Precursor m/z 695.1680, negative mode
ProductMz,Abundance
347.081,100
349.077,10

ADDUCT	[2M-H]-
FORMULA	C17H17ClN2O4
INSTRUMENT	Bruker timsTOF Pro 2
COLLISION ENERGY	20 eV
CCS	272.8
